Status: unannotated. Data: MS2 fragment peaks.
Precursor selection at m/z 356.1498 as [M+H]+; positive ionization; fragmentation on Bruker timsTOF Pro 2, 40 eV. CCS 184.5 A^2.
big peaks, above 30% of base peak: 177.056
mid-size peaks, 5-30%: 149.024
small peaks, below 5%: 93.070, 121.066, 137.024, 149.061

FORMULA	C20H21NO5
GROUPS	carboxylic acid, amide, benzene ring
SMILES	CC(CNC(=O)c1ccc2c(c1)OCCCO2)(C(=O)O)c1ccccc1
